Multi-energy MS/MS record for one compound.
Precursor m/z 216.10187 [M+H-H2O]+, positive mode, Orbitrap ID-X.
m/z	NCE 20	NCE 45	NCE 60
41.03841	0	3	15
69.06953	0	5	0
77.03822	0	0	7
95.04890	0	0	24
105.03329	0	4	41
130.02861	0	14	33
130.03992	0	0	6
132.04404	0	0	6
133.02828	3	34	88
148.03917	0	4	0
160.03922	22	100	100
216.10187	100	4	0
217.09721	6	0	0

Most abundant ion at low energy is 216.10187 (C13H14NO2+); at high energy it is 160.03922 (C9H6NO2+).
Formula: C13H15NO3
Smiles: O=C(O)c1ccccc1C(=O)N1CCCCC1
